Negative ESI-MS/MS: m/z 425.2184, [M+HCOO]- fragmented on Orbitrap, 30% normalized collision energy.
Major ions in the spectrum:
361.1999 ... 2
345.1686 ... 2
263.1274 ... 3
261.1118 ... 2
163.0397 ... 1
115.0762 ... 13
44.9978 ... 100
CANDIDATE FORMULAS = C17H28F4N4O (+0.7 ppm), C21H32O6 (+0.8 ppm), C14H32N6O4S (-1.0 ppm), C12H26F2N10O2 (-1.7 ppm), C15H33N4O5P (+3.5 ppm); 24 CHNOPSFCl formulas within 5 ppm
FORMULA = C21H32O6
CLASS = Organoheterocyclic compounds / Naphthofurans
GROUPS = ester; lactone; alcohol
SMILES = C(C)CCCC(=O)OC1C=C2C(=O)OCC2(O)C2(C)CCC(O)C(C)(C)C12
